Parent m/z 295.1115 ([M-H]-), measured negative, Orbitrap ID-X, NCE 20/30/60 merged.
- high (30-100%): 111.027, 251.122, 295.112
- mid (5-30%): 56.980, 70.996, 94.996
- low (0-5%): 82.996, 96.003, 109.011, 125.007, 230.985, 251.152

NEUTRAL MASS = 296.1195
PRECURSOR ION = C14H19N2O3S-
FRAGMENTS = 251.122 C13H19N2OS-, 111.027 C6H7S-, 109.011 C6H5S-, 96.003 C5H4S-, 94.996 C5H3S-
NEUTRAL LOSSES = CO2 (carbon dioxide) to 251.122
FORMULA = C14H20N2O3S
RDBE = 6
GROUPS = carboxylic acid, amide, tertiary amine, thiophene
SMILES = C1CN(CC(=O)O)CCCN1C(=O)c1ccc(CC)s1
